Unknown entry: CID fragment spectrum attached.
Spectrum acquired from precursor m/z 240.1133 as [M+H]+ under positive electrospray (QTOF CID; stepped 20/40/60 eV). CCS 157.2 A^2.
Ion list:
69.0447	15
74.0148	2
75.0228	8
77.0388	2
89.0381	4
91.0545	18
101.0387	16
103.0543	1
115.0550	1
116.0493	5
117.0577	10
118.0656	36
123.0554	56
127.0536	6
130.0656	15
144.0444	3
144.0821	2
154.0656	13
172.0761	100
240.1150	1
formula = C14H13N3O
smiles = C#Cc1cccc(NC(=O)CCn2cccn2)c1
